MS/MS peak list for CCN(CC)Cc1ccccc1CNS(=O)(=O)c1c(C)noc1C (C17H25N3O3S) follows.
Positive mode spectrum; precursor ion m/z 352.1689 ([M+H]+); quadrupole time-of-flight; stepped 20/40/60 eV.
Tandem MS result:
74.097	26	C4H12N+
91.055	99	C7H7+
105.070	108	C8H9+
117.061	100
117.996	137	C3H4NO2S+
118.065	999	C8H8N+
120.080	58	C8H10N+
131.086	42	C10H11+
143.074	47	C10H9N+
158.097	84	C11H12N+
160.007	126	C5H6NO3S+
176.143	38	C12H18N+
279.080	84	C13H15N2O3S+
352.170	971	C17H26N3O3S+
